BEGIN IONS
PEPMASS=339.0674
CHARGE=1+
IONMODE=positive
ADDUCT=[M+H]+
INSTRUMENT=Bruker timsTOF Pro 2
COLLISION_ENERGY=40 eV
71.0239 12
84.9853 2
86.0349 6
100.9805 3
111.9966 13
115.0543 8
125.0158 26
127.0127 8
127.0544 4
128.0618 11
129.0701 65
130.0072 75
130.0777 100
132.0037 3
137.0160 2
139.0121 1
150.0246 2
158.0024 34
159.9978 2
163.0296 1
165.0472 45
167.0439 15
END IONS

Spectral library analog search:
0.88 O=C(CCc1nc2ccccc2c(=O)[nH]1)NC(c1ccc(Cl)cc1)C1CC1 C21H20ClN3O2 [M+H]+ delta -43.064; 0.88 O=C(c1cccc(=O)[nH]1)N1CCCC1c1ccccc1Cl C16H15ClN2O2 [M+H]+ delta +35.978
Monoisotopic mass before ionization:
338.0604
Deduce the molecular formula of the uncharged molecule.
C14H15ClN4O2S
Major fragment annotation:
165.0472 C10H10Cl+; 158.0024 C4H4N3O2S+; 130.0777 C10H10+; 130.0072 C3H4N3OS+; 129.0701 C10H9+; 128.0618 C10H8+; 125.0158 C7H6Cl+; 111.9966 C3H2N3S+
Calc. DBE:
9
Please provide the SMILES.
c1c(Cl)cccc1C1CC(NC(=O)CSc2n[nH]c(=O)[nH]2)C1
